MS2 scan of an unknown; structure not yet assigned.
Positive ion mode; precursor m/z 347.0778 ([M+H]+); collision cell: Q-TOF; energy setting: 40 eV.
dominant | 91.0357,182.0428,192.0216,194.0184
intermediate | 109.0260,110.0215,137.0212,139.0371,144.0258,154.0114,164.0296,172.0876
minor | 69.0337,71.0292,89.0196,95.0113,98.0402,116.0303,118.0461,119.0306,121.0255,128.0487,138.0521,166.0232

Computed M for [M+H]+: 347.0778 - 1.0073 = 346.0705
formula_candidates=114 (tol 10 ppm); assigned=C15H14ClF3N2O2; error=+2.7 ppm; rdbe=8
Fragment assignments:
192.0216 C10H7ClNO+, loss of C5H8F3NO
182.0428 C6H7F3NO2+, loss of C9H8ClN
139.0371 C5H6F3O+, loss of C10H9ClN2O
109.0260 C4H4F3+, loss of C11H11ClN2O2
91.0357 C4H5F2+, loss of C11H10ClFN2O2
Matched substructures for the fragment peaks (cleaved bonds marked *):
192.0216 *C(=O)c1c(C)[nH]c2ccc(Cl)cc12
182.0428 *C(=O)N1CCC(O)(C(F)(F)F)C1
139.0371 *CCC(O)(C*)C(F)(F)F
It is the C15H14ClF3N2O2 compound drawn as Cc1[nH]c2ccc(Cl)cc2c1C(=O)N1CCC(O)(C(F)(F)F)C1.
